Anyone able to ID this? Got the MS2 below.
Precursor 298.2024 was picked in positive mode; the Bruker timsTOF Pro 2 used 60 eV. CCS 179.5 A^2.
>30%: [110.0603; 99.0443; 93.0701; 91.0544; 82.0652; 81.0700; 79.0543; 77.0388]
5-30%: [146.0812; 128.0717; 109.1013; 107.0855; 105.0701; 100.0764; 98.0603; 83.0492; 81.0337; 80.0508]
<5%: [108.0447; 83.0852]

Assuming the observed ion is [M+H]+, M is 298.2024 - 1.0073 = 297.1951 Da.
Against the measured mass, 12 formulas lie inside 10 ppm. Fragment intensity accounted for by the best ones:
C17H23N5 -0.7 ppm, 63%
C16H27NO4 +3.8 ppm, 97%
C14H24FN5O -4.6 ppm, 91%
C16H28ClN3 -6.9 ppm, 63%
The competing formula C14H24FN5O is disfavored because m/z 146.0812, explained by C16H27NO4 as C6H12NO3+, is not a subformula ion of it.
Since C16H27NO4 explains more fragment intensity than any rival, it was chosen (+3.8 ppm, RDBE 4).
Taking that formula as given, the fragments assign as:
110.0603 C6H8NO+, loss of C10H20O3
99.0443 C5H7O2+, loss of C11H21NO2
93.0701 C7H9+, loss of C9H19NO4
91.0544 C7H7+, loss of C9H21NO4
82.0652 C5H8N+, loss of C11H20O4
79.0543 C6H7+, loss of C10H21NO4
77.0388 C6H5+, loss of C10H23NO4
Pretty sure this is 1-(4-cyclohexylbutanoyl)-4-hydroxypiperidine-4-carboxylic acid, C16H27NO4, SMILES O=C(CCCC1CCCCC1)N1CCC(O)(C(=O)O)CC1.
